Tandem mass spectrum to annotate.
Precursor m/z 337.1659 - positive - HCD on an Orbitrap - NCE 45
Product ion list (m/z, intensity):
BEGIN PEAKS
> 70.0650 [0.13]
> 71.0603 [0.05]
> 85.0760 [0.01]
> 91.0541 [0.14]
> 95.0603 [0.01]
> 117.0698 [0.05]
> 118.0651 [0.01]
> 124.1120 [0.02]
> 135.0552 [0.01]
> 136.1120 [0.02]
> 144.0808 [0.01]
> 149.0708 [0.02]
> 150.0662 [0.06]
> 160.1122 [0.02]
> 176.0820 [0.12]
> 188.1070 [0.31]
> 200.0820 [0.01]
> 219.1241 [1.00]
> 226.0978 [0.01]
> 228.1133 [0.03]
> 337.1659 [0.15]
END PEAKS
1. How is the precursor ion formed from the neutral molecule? [M+H]+
2. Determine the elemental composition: C19H20N4O2
3. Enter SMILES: Cc1ccc2oc(N3CCN(C(=O)Cc4ccccc4)CC3)nc2n1
